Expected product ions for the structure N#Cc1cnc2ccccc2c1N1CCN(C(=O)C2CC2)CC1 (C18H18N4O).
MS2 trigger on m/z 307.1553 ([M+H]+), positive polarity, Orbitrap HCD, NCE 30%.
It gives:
| m/z | rel. int. | ion |
|---|---|---|
| 69.0333 | 14 | C4H5O+ |
| 70.0649 | 14 | C4H8N+ |
| 71.0602 | 9 |  |
| 137.1074 | 5 | C8H13N2+ |
| 138.0912 | 100 | C8H12NO+ |
| 170.0713 | 2 | C10H8N3+ |
| 196.0870 | 6 | C12H10N3+ |
| 239.1294 | 43 | C14H15N4+ |
| 307.1558 | 26 | C18H19N4O+ |
